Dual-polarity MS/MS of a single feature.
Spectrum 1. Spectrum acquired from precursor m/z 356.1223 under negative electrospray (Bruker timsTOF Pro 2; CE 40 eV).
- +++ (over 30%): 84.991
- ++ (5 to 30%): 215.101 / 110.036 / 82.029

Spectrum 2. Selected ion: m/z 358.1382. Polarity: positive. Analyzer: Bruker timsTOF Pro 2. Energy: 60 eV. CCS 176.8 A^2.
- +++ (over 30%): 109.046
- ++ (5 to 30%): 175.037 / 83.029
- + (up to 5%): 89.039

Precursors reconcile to 357.1296 from 356.1223 as [M-H]-; 357.1309 from 358.1382 as [M+H]+.
{"formula": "C16H18F3N3O3", "fragments": "from the [M+H]+ precursor, 175.037 C8H6F3O+", "smiles": "CCC(NCc1ccccc1OC(F)(F)F)C(=O)Nc1cc(C)on1"}
